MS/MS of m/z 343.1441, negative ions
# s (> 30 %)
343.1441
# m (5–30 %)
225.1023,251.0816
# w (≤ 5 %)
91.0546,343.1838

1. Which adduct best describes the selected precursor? [M-H]-
2. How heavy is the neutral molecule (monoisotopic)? 344.1525
3. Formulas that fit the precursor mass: C22H20N2O2 (-3.2 ppm), C15H25N2O5P (+3.7 ppm), C20H19F3N2 (+3.9 ppm); 30 CHNOPSFCl formulas within 5 ppm
4. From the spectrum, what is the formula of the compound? C22H20N2O2
5. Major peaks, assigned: 251.0816 C15H11N2O2-; 225.1023 C14H13N2O-
6. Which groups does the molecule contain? amide; benzene ring
7. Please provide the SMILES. Cc1ccccc1C(=O)Nc1cccc(NC(=O)Cc2ccccc2)c1
8. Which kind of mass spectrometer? Orbitrap ID-X
9. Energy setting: 20% (normalized)
